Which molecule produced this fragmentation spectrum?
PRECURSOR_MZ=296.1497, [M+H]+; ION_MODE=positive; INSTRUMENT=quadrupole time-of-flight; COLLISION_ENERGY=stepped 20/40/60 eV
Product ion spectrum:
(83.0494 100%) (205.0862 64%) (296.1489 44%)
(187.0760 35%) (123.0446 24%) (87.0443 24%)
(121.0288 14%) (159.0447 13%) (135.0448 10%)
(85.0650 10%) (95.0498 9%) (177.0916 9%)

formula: C15H21NO5
smiles: O=C(NCC(O)CO)c1ccccc1OCC1CCCO1
